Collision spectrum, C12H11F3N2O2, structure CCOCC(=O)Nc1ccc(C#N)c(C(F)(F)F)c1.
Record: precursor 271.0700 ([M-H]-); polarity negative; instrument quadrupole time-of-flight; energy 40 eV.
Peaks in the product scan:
    183.018 : 0.13 C8H2F3N2-
    184.026 : 0.18 C8H3F3N2-
    185.033 : 1.00 C8H4F3N2-
    186.028 : 0.17
    225.028 : 0.04 C10H4F3N2O-
